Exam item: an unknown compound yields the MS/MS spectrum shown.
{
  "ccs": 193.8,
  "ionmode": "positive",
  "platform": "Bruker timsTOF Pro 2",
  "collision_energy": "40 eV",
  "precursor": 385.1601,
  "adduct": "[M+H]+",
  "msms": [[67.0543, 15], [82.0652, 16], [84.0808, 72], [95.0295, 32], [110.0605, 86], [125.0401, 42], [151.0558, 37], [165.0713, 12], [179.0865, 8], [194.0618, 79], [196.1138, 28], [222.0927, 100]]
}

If [M+H]+ is correct, the neutral compound is 385.1601 - 1.0073 = 384.1528 Da.
formula_candidates=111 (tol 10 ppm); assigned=C18H25FN2O4S; error=+2.4 ppm; rdbe=7
Fragment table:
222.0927 C12H13FNO2+, loss of C6H13NO2S
194.0618 C10H9FNO2+, loss of C8H17NO2S
151.0558 C9H8FO+, loss of C9H18N2O3S
125.0401 C7H6FO+, loss of C11H20N2O3S
110.0605 C6H8NO+, loss of C12H18FNO3S
95.0295 C6H4F+, loss of C12H22N2O4S
84.0808 C5H10N+, loss of C13H16FNO4S; tetrahydropyridinium (piperidine type)
Bond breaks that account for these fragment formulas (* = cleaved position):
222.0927 *C(=O)N1CCC(Oc2ccc(F)cc2)CC1
125.0401 *C(*)Oc1ccc(F)cc1
95.0295 *c1ccc(F)cc1
Verdict: C1CN(C(=O)NCC2(CS(C)(=O)=O)CC2)CCC1Oc1ccc(F)cc1 (formula C18H25FN2O4S).
